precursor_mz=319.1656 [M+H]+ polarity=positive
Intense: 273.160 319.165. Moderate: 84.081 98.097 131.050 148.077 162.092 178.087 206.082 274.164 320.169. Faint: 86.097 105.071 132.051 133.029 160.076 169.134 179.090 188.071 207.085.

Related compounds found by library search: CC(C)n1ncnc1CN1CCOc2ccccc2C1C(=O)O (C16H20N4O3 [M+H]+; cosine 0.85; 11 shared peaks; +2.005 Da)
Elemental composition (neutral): C17H22N2O4
Which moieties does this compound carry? carboxylic acid, amide, tertiary amine, benzene ring, piperidine
Report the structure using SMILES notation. O=C(O)C1c2ccccc2OCCN1CC(=O)N1CCCCC1
Which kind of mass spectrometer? Bruker timsTOF Pro 2
Energy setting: 20/40/60 eV combined
CCS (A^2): 175.0
